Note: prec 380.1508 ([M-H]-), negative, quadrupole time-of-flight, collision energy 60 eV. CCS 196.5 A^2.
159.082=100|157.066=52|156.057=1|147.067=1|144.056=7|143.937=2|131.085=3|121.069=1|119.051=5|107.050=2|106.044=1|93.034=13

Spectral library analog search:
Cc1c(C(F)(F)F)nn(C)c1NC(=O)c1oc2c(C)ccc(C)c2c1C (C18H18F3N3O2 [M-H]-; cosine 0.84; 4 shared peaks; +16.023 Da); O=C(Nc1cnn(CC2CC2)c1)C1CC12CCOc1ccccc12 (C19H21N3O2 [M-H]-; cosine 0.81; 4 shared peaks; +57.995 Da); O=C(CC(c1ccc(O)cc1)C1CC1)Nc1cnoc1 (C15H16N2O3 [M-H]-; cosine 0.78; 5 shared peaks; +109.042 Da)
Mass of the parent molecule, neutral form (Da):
381.1576
Possible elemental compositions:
C22H23NO5 (+1.2 ppm), C14H27N3O7S (+2.9 ppm), C15H28NO8P (+7.4 ppm), C18H24F5NS (+8.2 ppm); 83 CHNOPSFCl formulas within 10 ppm
Proposed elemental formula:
C22H23NO5
Annotated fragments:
159.082 C11H11O-, 157.066 C11H9O-, 144.056 C10H8O-, 131.085 C10H11-, 119.051 C8H7O-, 93.034 C6H5O-
Structure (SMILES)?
Cc1ccc(C)c2c(C)c(C(=O)NCCc3ccc(OCC(=O)O)cc3)oc12
Identity:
2-(4-{2-[(3,4,7-trimethyl-1-benzofuran-2-yl)formamido]ethyl}phenoxy)acetic acid
